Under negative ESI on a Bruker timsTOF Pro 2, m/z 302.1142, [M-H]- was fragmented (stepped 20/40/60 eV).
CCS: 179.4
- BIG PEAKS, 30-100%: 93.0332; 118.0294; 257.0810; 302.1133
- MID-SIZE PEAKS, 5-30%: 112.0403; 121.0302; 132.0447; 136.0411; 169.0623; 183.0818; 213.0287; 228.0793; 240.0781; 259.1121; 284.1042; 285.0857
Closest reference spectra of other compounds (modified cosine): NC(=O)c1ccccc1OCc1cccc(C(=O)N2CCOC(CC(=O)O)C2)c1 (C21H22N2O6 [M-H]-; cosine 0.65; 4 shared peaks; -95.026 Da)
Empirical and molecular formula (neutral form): C15H17N3O4
Annotated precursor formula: C15H16N3O4-
Which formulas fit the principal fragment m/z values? 228.0793 C12H10N3O2-; 213.0287 C11H5N2O3-; 169.0623 C7H9N2O3-; 136.0411 C7H6NO2-; 121.0302 C7H5O2-; 118.0294 C7H4NO-; 112.0403 C5H6NO2-; 93.0332 C6H5O-
Structure, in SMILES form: CC1OCCN(C(=O)Cc2noc3ccccc23)C1C(N)=O
